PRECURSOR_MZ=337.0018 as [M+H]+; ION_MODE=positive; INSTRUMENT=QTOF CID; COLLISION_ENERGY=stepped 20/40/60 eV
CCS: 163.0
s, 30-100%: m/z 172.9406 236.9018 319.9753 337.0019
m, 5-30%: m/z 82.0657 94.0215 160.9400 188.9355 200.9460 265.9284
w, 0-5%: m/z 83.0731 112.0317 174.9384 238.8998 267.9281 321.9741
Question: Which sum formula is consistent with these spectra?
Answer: C11H14BrFN2O2S
Question: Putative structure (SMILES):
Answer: NCC1CCN(S(=O)(=O)c2ccc(F)cc2Br)C1
